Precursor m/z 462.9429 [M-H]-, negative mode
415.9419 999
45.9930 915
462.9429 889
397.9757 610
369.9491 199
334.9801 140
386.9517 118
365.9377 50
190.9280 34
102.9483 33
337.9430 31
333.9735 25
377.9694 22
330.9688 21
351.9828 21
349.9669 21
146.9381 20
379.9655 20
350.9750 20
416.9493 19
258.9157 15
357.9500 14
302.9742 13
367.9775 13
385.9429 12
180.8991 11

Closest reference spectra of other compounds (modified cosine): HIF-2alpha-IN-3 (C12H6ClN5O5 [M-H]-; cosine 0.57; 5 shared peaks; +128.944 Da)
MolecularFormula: C13H4Cl2F6N4O4
Class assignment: Benzenoids > Benzene and substituted derivatives > Trifluoromethylbenzenes
Can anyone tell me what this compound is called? Fluazinam
Proposed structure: O=[N+]([O-])c1cc(C(F)(F)F)c(Cl)c([N+](=O)[O-])c1Nc1ncc(C(F)(F)F)cc1Cl
Instrument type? Orbitrap ID-X
Collision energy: merged NCE 20/30/60
